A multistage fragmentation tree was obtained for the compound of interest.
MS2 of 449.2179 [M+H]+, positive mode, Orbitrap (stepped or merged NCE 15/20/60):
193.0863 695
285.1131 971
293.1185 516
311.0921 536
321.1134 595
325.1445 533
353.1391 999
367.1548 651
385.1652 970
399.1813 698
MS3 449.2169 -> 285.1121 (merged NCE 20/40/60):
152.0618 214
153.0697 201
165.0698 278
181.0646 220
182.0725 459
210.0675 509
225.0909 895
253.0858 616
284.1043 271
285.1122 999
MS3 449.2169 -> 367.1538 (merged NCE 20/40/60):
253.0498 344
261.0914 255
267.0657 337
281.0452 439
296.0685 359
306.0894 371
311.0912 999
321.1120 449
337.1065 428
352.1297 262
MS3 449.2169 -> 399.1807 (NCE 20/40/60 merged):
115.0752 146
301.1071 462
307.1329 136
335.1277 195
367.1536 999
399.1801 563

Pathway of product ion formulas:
C24H33O8+ -(C7H16O4)-> C17H17O4+
C24H33O8+ -(C2H10O3)-> C22H23O5+
C24H33O8+ -(CH6O2)-> C23H27O6+
- Candidate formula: C24H32O8
- What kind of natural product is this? Shikimates and Phenylpropanoids; Lignans; Neolignans
- Proposed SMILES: C=CCC1=CC2(OC)C(=O)C(OC)(OC)C1C1C(OC)(OC)C(=O)C(OC)=CC12CC=C
- Title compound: Asatone
- What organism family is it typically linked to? Aristolochiaceae
